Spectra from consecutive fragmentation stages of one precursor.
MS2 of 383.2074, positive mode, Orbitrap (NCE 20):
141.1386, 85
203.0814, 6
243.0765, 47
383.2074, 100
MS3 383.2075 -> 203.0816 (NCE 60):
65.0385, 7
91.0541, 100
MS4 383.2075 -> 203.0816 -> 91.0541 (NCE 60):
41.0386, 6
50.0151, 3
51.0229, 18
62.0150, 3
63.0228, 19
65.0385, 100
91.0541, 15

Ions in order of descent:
C21H27N4O3+ -(C10H16N2O)-> C11H11N2O2+ -(C4H4N2O2)-> C7H7+
1. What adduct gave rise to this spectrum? [M+H]+
2. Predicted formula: C21H26N4O3
3. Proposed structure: n1(Cc2ccccc2)ccc(=O)n(CC(=O)N2CCC(N3CCCC3)C2)c1=O
